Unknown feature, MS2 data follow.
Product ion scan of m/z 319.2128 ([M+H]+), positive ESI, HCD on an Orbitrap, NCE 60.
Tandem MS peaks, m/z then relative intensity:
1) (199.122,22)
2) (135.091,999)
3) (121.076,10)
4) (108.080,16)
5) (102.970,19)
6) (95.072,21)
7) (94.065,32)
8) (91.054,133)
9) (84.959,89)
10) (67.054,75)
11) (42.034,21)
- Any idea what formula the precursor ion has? C17H27N4O2+
- Fragment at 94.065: C6H8N+
- To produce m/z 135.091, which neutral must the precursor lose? C9H16N2O2
- Elemental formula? C17H26N4O2
- Compound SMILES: C1CCCN1C(=O)C1CN(Cc2c3c(nn2C)CCC3)CCO1
